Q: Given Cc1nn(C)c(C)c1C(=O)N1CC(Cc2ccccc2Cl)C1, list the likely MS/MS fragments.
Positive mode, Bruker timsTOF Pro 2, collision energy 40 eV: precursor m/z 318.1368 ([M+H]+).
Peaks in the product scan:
S [above 30% of base peak]: 137.0713; 125.0156. M [5-30%]: 130.0780; 129.0702. W [below 5%]: 165.0471.
